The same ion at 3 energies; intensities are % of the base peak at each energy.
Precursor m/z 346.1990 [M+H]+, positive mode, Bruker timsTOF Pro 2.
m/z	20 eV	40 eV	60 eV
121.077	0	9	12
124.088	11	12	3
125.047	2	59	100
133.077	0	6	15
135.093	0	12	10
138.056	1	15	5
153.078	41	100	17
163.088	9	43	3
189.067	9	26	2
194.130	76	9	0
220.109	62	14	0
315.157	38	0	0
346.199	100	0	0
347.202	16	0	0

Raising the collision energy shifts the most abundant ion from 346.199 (C16H24N7O2+) to 125.047 (C4H5N4O+).
List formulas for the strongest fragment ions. 315.157 C15H19N6O2+, 220.109 C11H14N3O2+, 194.130 C10H16N3O+, 189.067 C10H9N2O2+, 163.088 C9H11N2O+, 153.078 C6H9N4O+, 138.056 C7H8NO2+, 135.093 C8H11N2+
Predicted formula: C16H23N7O2
Canonical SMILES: CCn1nc(C)nc1NC(=O)C1CCC(=O)N(C)C1c1nccn1C
